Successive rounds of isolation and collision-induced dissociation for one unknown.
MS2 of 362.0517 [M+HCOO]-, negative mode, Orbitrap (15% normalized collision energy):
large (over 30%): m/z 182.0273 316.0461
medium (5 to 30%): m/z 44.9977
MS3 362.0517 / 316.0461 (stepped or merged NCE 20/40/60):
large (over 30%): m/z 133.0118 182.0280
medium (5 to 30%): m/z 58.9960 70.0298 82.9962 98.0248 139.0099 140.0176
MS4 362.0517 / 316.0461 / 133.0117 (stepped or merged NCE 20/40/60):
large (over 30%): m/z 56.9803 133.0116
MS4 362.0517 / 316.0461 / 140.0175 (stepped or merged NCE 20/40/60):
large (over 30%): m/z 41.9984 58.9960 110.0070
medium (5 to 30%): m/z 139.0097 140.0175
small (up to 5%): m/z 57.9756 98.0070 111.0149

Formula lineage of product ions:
C17H16NO4S2-, minus CH2O2 gives C16H14NO2S2-, minus C8H9NO2S gives C8H5S-
C17H16NO4S2-, minus CH2O2 gives C16H14NO2S2-, minus C10H8OS gives C6H6NOS-
Formula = C16H15NO2S2
Smiles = CC(O)(CNC(=O)c1ccsc1)c1cc2ccccc2s1
